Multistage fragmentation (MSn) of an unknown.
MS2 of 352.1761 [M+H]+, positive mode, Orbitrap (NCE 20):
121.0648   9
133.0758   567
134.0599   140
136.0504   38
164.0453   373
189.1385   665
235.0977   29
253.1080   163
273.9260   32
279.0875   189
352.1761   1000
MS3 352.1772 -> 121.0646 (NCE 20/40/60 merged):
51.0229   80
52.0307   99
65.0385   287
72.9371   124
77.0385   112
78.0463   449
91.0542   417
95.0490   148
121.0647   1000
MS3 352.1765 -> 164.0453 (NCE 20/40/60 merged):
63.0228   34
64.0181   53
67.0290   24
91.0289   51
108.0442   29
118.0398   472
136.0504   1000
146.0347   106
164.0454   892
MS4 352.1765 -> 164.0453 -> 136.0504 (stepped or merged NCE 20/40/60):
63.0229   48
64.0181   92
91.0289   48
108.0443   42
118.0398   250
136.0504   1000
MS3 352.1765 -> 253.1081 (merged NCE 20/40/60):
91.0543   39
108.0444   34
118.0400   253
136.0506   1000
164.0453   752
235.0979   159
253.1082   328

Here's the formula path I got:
C19H22N5O2+ -(C11H13N5O)-> C8H9O+
C19H22N5O2+ -(C5H9NO)-> C14H13N4O+
formula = C19H21N5O2
smiles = Cc1cc(C(=O)NCC(C)C)ccc1NC(=O)c1ccc2[nH]ncc2n1
